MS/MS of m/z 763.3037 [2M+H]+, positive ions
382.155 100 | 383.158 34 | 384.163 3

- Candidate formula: C24H19N3O2
- Which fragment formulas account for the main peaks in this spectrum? 382.155 C24H20N3O2+
- What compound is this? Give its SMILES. O=C(Nc1ccc(CNC(=O)c2cccc3ccccc23)cc1)c1ccncc1
- MS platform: Bruker timsTOF Pro 2
- Energy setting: 20 eV
- Collision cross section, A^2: 270.4
